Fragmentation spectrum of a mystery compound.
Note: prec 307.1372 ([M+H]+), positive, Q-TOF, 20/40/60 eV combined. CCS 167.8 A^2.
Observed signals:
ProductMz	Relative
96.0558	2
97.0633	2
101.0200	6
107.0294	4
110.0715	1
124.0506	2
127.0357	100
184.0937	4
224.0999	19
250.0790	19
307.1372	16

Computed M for [M+H]+: 307.1372 - 1.0073 = 306.1299
10 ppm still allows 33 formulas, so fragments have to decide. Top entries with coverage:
C10H22N6OS2 +0.9 ppm, 82%
C15H16F2N4O +2.3 ppm, 100%
C13H21F2N2O2P -3.1 ppm, 83%
C8H13F3N10 +7.3 ppm, 87%
Scoring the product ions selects C15H16F2N4O (mass error +2.3 ppm, RDBE 9).
Fragment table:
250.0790 C12H10F2N3O+, loss of C3H7N
224.0999 C11H12F2N3+, loss of C4H5NO
127.0357 C7H5F2+, loss of C8H12N4O
107.0294 C7H4F+, loss of C8H13FN4O
Annotated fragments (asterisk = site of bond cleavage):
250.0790 *C(=O)Nc1c(C)cnn1Cc1cc(F)ccc1F
224.0999 *Nc1c(C)cnn1Cc1cc(F)ccc1F
127.0357 *Cc1cc(F)ccc1F
The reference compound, Cc1cnn(Cc2cc(F)ccc2F)c1NC(=O)NC1CC1, has the formula C15H16F2N4O.
